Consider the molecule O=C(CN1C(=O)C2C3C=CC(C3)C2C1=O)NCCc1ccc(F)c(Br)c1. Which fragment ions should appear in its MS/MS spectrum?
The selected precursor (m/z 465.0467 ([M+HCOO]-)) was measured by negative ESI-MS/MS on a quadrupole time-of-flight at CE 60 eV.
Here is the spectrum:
Mass	Rel. Int.
110.025	100
78.919	79
96.009	31
119.050	25
202.050	16
128.992	12
153.031	12
109.041	11
133.054	8
135.020	8
111.022	7
116.049	7
82.029	6
419.039	5
186.959	5
91.055	2
126.995	2
298.989	2
176.069	2
Ion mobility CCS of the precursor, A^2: 198.5
